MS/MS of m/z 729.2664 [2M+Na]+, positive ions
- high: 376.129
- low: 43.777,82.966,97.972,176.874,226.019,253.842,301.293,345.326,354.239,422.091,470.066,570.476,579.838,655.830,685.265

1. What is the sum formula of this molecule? C18H24ClNO4
2. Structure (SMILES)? Cc1cc(OCC(=O)N2CCCC(CCC(=O)O)C2)cc(C)c1Cl
3. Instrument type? Bruker timsTOF Pro 2
4. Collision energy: 20 eV
5. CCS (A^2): 250.4
